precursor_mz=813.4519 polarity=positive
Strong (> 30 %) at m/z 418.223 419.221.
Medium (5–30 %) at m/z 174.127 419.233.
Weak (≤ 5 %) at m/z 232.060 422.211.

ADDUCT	[2M+Na]+
FORMULA	C22H29N5O2
FRAGMENTS	174.127 C12H16N+
GROUPS	amide; benzene ring
SMILES	CC(C)CC(=O)NC(C(=O)N1CCCN(c2cccnn2)CC1)c1ccccc1
INSTRUMENT	Bruker timsTOF Pro 2
COLLISION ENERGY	60 eV
CCS	277.8
